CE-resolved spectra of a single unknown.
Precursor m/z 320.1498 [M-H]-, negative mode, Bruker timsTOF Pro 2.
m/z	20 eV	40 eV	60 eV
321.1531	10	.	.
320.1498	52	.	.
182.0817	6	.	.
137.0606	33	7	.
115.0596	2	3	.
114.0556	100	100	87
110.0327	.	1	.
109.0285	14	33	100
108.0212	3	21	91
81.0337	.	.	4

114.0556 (C5H8NO2-) rules the low-energy spectrum, and 109.0285 (C6H5O2-) rules the high-energy one.
Question: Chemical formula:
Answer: C17H23NO5
Question: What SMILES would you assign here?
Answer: C1CCC(C(=O)O)N1C(=O)CCCOc1ccccc1OCC
Question: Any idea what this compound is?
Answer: (2R)-1-[4-(2-ethoxyphenoxy)butanoyl]pyrrolidine-2-carboxylic acid
